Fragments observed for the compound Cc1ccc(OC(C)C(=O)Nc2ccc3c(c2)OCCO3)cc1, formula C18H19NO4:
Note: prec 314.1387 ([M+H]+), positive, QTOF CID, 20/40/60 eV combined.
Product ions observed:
91.0545 45
94.0655 10
95.0370 29
106.0655 9
107.0858 15
122.0604 28
135.0808 100
136.0498 12
150.0557 17
151.0632 43
152.0709 50
161.0600 19
163.0758 39
178.0868 87
206.0817 99
314.1386 21
Collision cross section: 179.0
